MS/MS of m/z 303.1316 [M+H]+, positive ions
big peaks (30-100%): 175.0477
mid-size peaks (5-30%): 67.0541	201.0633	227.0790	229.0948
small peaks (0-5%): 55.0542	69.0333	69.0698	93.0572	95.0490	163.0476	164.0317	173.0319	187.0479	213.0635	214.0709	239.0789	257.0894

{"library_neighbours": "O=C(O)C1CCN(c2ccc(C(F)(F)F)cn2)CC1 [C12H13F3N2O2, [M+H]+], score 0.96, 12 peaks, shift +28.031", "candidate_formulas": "C9H23N2O7P (+0.1 ppm), C14H17F3N2O2 (+0.4 ppm), C12H14N8O2 (+1.2 ppm), C15H21F2O2P (-1.3 ppm), C16H21ClF2O (-1.9 ppm); 20 CHNOPSFCl formulas within 5 ppm", "formula": "C14H17F3N2O2", "fragments": "229.0948 C11H12F3N2+; 227.0790 C11H10F3N2+; 201.0633 C9H8F3N2+; 175.0477 C7H6F3N2+; 67.0541 C5H7+", "smiles": "CCOC(=O)C1CCN(c2ccc(C(F)(F)F)cn2)CC1", "instrument": "Orbitrap ID-X", "collision_energy": "NCE 60%"}
